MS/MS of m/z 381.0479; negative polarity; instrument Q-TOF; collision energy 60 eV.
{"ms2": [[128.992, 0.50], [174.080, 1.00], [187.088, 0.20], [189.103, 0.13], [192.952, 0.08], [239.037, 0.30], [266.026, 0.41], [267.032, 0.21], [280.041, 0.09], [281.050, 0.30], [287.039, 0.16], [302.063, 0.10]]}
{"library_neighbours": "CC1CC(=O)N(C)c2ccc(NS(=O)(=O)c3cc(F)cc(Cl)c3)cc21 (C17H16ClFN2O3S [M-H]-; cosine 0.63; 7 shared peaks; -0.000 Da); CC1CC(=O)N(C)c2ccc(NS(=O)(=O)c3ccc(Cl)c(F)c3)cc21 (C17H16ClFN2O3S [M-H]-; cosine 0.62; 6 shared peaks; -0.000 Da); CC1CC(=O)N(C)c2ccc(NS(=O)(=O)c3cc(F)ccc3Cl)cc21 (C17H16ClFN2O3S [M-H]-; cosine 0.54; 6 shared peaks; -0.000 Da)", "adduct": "[M-H]-", "formula": "C17H16ClFN2O3S", "rdbe": "10", "smiles": "c12cc(NS(=O)(=O)c3cccc(Cl)c3F)ccc1N(C)C(=O)CC2C"}
